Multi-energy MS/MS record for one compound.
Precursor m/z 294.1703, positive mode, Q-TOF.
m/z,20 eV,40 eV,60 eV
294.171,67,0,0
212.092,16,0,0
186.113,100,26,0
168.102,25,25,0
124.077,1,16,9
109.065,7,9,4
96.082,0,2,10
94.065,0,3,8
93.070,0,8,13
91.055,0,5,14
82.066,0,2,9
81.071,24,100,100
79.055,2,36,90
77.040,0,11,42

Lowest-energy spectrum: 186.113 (C9H16NO3+) on top. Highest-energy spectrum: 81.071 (C6H9+) on top.
What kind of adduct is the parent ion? [M+H]+. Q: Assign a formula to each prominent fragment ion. 212.092 C10H14NO4+, 186.113 C9H16NO3+, 168.102 C9H14NO2+, 124.077 C7H10NO+, 93.070 C7H9+, 91.055 C7H7+, 81.071 C6H9+, 79.055 C6H7+. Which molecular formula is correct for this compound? C16H23NO4. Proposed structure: O=C(O)C1CN(C(=O)C2CCC3CC32)CC1C1CCOC1.
